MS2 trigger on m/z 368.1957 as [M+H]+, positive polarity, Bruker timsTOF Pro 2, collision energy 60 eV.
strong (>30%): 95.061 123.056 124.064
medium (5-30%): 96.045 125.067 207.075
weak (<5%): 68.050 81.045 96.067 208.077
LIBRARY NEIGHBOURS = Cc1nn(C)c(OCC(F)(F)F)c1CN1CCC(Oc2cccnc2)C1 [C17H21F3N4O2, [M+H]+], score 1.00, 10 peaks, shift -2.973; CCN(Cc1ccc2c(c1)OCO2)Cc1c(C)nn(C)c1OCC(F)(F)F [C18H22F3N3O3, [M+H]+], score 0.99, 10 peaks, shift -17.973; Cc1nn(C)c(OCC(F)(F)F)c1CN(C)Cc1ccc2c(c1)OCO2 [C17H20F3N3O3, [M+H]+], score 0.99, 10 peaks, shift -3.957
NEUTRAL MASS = 367.1871
FORMULA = C19H24F3N3O
FRAGMENTS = 124.064 C6H8N2O+, 123.056 C6H7N2O+, 95.061 C5H7N2+
SMILES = c1(OCC(F)(F)F)c(CN2CCC(Cc3ccccc3)C2)c(C)nn1C
